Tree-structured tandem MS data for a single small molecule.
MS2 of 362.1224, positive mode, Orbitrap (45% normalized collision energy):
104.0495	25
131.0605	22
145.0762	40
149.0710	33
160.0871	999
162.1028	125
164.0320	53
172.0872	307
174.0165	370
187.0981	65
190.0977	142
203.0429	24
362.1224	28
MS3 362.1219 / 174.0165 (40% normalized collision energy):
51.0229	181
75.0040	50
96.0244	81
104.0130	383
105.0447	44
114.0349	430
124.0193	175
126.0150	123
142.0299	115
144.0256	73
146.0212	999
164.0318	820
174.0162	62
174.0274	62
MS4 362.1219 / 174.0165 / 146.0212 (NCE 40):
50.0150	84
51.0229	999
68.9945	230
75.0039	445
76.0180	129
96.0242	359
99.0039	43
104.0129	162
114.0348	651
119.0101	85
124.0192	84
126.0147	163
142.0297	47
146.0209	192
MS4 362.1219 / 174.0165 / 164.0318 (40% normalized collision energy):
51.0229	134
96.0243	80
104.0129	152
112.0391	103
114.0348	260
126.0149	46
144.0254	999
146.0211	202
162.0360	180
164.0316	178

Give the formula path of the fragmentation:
C17H15F3N5O+, minus C10H12N4 gives C7H3F3NO+, minus CO gives C6H3F3N+
Q: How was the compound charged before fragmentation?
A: [M+H]+
Q: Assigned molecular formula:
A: C17H14F3N5O
Q: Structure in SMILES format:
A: C1c2cnc3cc(C)nn3c2CCN1C(=O)c1ccc(C(F)(F)F)nc1
